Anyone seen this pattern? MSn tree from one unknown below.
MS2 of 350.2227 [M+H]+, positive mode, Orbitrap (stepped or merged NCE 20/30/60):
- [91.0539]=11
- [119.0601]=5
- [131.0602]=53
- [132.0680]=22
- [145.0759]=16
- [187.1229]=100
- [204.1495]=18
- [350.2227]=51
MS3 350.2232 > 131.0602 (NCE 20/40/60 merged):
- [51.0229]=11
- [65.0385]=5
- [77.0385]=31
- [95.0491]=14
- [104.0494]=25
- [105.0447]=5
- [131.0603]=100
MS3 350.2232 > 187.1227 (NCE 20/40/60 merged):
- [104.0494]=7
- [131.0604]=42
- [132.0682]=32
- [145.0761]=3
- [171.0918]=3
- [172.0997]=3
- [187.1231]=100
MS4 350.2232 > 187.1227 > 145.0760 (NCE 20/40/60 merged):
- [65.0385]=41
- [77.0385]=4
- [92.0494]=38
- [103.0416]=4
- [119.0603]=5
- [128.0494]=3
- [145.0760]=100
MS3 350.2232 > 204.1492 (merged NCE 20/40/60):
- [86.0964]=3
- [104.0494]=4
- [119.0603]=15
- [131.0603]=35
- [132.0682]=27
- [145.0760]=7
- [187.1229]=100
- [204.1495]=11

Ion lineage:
C22H28N3O+ -(C14H21NO)-> C8H7N2+
C22H28N3O+ -(C10H13NO)-> C12H15N2+ -(C3H6)-> C9H9N2+
C22H28N3O+ -(C10H10O)-> C12H18N3+
FORMULA	C22H27N3O
SMILES	CC(C)CC(NC(=O)CCCc1ccccc1)c1nc2ccccc2[nH]1
